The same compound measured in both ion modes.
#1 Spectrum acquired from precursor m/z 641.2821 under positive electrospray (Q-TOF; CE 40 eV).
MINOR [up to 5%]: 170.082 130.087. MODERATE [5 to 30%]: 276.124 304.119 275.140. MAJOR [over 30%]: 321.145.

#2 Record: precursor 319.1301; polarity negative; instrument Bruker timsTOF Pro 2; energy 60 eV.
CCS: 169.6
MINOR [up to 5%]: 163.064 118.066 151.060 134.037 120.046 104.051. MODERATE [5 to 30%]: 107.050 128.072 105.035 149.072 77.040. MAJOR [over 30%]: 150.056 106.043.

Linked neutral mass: 320.1374 from 641.2821 as [2M+H]+; 320.1374 from 319.1301 as [M-H]-
- Assigned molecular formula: C16H20N2O5
- Peak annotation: from the [2M+H]+ precursor, 321.145 C16H21N2O5+; 304.119 C16H18NO5+; 276.124 C15H18NO4+; 275.140 C15H19N2O3+
- What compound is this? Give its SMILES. C1(C)(C(=O)O)CCN(C(=O)COc2ccc(CC(N)=O)cc2)C1
